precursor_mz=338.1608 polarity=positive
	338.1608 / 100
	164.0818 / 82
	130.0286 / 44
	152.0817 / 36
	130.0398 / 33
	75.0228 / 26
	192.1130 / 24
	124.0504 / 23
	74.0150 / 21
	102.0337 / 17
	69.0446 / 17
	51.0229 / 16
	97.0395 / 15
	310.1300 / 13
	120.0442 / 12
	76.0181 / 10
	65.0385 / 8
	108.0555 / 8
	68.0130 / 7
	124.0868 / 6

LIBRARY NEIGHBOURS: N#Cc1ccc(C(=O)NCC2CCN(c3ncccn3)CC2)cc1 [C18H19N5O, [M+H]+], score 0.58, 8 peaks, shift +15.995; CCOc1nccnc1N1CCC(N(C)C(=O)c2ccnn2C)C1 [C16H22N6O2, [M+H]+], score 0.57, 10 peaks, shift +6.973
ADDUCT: [M+H]+
CANDIDATE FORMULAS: C18H19N5O2 (-1.0 ppm), C10H21ClFN9O (-1.9 ppm), C11H24F4N3O2P (-2.1 ppm), C15H20FN5O3 (-4.4 ppm), C11H24FN7S2 (+4.9 ppm); 19 CHNOPSFCl formulas within 5 ppm
FORMULA: C18H19N5O2
FRAGMENTS: 192.1130 C10H14N3O+; 164.0818 C8H10N3O+; 152.0817 C7H10N3O+; 130.0398 C7H4N3+; 130.0286 C8H4NO+; 124.0504 C5H6N3O+; 75.0228 C6H3+; 74.0150 C6H2+
SMILES: c1cc(C#N)ccc1C(=O)NC1CCN(c2nccnc2OCC)C1
NAME: 4-CYANO-N-[1-(3-ETHOXYPYRAZIN-2-YL)PYRROLIDIN-3-YL]BENZAMIDE
INSTRUMENT: Orbitrap ID-X, MSn scans merged into one pseudo-MS2
COLLISION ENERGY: stepped or merged NCE 20/40/45/60
